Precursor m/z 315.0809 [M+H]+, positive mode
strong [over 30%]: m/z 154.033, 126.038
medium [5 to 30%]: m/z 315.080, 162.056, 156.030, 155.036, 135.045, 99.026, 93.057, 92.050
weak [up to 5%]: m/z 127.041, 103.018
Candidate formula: C16H14N2O3S
What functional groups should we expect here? ester, methoxy, benzene ring, thiophene, pyrimidine
Compound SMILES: COC(=O)c1ccc(Oc2ncnc3sc(C)c(C)c23)cc1
MS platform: Bruker timsTOF Pro 2
Energy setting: 40 eV
Collision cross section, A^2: 177.1
